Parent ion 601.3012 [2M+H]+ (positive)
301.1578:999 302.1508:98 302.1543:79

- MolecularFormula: C17H20N2O3
- Instrument: Bruker timsTOF Pro 2
- Which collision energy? 40 eV
- Collision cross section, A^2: 267.6
